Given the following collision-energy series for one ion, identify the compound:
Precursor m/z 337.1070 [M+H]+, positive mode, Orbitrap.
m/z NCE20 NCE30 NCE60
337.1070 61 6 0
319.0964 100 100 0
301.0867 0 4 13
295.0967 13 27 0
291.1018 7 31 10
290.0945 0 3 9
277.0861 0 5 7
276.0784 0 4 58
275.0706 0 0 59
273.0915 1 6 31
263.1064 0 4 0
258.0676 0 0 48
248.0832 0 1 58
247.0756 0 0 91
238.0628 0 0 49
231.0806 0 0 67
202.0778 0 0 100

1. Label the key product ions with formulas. 319.0964 C20H15O4+; 301.0867 C20H13O3+; 295.0967 C18H15O4+; 291.1018 C19H15O3+; 276.0784 C18H12O3+; 275.0706 C18H11O3+; 273.0915 C19H13O2+; 258.0676 C18H10O2+
2. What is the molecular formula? C20H16O5
3. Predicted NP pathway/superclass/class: Polyketides > Polycyclic aromatic polyketides > Angucyclines
4. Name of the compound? 8-O-methyltetrangomycin
5. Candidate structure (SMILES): c1cc2c(c3c1C(=O)c1c(OC)cccc1C3=O)C(=O)CC(C)(O)C2
